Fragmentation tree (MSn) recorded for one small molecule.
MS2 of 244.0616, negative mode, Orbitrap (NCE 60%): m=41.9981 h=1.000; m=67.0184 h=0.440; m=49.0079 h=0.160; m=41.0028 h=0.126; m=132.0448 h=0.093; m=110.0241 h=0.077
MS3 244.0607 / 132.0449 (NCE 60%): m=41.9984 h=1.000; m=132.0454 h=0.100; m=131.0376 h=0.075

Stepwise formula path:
C13H10NO4-, minus C5H4O3 gives C8H6NO-
adduct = [M-H]-
formula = C13H11NO4
smiles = Cc1ccc(C(=O)O)cc1NC(=O)c1ccco1
